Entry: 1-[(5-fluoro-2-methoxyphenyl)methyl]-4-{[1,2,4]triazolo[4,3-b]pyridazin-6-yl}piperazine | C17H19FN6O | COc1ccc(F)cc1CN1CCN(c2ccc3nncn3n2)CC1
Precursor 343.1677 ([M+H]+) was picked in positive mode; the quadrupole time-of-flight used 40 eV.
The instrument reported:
minor [up to 5%]: 84.068
intermediate [5 to 30%]: 83.029,111.061,121.051,148.062,343.167
dominant [over 30%]: 109.045,139.056
Collision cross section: 187.3
